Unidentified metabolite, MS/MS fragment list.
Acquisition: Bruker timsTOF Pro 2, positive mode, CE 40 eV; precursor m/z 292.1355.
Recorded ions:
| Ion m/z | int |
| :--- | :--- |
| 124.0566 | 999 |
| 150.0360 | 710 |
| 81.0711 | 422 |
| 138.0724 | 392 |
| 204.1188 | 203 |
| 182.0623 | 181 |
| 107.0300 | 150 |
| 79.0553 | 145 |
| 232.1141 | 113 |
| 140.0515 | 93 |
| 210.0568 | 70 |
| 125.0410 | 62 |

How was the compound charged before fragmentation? [M+H]+
Q: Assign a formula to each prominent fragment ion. 232.1141 C14H15FNO+, 204.1188 C13H15FN+, 182.0623 C9H9FNO2+, 150.0360 C8H5FNO+, 138.0724 C8H9FN+, 124.0566 C7H7FN+, 107.0300 C7H4F+, 81.0711 C6H9+
Deduce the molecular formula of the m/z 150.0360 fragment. C8H5FNO+
Q: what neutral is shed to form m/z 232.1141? C2H4O2
Deduce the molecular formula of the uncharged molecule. C16H18FNO3
What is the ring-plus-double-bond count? 8
Resolved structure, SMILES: COC(=O)Cc1ccc(NC(=O)C2CC=CCC2)cc1F
